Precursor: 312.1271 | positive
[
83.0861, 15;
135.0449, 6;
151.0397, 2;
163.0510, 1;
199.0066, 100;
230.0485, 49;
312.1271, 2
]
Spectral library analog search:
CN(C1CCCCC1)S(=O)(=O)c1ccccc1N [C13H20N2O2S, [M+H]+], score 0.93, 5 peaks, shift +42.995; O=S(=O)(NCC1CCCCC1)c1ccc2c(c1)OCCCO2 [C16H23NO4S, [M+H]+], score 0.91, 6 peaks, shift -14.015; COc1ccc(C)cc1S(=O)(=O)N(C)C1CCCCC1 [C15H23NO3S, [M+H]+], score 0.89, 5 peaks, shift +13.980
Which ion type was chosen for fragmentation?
[M+H]+
Which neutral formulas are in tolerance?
C15H21NO4S (+2.2 ppm), C10H22ClN5O2S (+5.0 ppm), C9H22N5O3PS (+5.5 ppm); 34 CHNOPSFCl formulas within 10 ppm
Anyone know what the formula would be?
C15H21NO4S
Fragment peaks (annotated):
230.0485 C9H12NO4S+; 199.0066 C8H7O4S+; 135.0449 C8H7O2+; 83.0861 C6H11+
Q: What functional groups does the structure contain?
sulfonamide; benzene ring
SMILES:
CN(C1CC(C)(C)C1)S(=O)(=O)c1ccc2c(c1)OCCO2
So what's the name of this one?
N-(3,3-dimethylcyclobutyl)-N-methyl-2,3-dihydro-1,4-benzodioxine-6-sulfonamide
Instrument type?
Bruker timsTOF Pro 2
Which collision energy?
20 eV
Collision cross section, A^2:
169.4
